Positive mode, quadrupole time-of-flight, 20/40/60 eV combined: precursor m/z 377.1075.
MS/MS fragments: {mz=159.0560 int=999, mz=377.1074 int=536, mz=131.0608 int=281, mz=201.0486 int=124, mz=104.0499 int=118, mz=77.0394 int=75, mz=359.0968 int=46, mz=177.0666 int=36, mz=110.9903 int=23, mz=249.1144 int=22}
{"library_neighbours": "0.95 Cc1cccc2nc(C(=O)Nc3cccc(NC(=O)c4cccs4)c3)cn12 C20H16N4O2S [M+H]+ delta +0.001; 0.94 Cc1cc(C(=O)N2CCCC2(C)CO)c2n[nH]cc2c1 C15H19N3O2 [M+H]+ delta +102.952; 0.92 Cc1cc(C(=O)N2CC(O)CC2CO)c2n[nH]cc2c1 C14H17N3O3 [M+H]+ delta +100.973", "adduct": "[M+H]+", "neutral_mass": "376.0994", "candidate_formulas": "C20H16N4O2S (+2.2 ppm), C13H18F5N2O3P (+7.2 ppm), C9H22ClFN8OS2 (-7.5 ppm); 145 CHNOPSFCl formulas within 10 ppm", "formula": "C20H16N4O2S", "fragments": "201.0486 C11H9N2S+; 159.0560 C9H7N2O+; 131.0608 C8H7N2+", "diagnostic_ions": "77.0394 = phenyl", "smiles": "Cc1ccn2cc(C(=O)Nc3cccc(NC(=O)c4cccs4)c3)nc2c1"}
